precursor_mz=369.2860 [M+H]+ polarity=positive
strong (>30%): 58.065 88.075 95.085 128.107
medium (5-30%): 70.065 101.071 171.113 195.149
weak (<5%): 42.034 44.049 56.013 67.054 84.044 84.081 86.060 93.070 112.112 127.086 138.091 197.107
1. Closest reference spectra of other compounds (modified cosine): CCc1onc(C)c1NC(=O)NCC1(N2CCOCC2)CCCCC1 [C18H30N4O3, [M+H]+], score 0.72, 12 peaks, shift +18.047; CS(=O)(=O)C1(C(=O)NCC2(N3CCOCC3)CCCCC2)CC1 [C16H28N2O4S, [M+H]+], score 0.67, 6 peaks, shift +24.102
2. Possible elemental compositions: C19H36N4O3 (0.0 ppm), C14H37ClN8O (+2.3 ppm), C16H37FN4O4 (-3.2 ppm); 8 CHNOPSFCl formulas within 5 ppm
3. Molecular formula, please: C19H36N4O3
4. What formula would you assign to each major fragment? 171.113 C8H15N2O2+, 128.107 C7H14NO+, 95.085 C7H11+, 88.075 C4H10NO+, 58.065 C3H8N+
5. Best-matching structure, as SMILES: CC(CNC(=O)NCC1(N2CCOCC2)CCCCC1)N1CCOCC1
6. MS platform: Orbitrap ID-X
7. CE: 60% (normalized)
